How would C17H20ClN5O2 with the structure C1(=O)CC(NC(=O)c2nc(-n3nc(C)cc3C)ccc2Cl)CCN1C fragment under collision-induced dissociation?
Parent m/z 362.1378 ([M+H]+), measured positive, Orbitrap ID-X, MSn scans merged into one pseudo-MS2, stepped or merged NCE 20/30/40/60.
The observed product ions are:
(44.049, 19%),(55.018, 8%),(58.029, 6%),
(58.065, 4%),(69.033, 3%),(84.081, 3%),
(91.054, 6%),(109.076, 16%),(112.076, 100%),
(131.085, 17%),(143.060, 5%),(156.055, 4%),
(170.071, 19%),(171.079, 66%),(206.048, 11%),
(224.059, 15%),(251.069, 41%),(252.053, 43%),
(362.138, 15%)
